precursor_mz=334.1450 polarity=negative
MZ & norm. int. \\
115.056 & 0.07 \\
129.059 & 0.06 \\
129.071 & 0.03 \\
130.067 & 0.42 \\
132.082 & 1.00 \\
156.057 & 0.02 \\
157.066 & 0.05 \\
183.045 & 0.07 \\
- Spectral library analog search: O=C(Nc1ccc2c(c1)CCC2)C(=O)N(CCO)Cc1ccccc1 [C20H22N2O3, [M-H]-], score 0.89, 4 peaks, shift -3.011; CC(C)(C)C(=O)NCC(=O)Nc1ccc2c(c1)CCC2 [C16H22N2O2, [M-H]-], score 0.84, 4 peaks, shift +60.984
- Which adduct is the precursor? [M-H]-
- Which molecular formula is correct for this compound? C21H21NO3
- State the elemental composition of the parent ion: C21H20NO3-
- Which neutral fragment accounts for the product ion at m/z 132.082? C12H10O3
- Anyone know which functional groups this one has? carboxylic acid, amide, benzene ring
- Any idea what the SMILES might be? O=C(CC1(C(=O)O)Cc2ccccc2C1)Nc1ccc2c(c1)CCC2
- Instrument: Bruker timsTOF Pro 2
- Which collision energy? 60 eV
- Collision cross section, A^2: 189.6
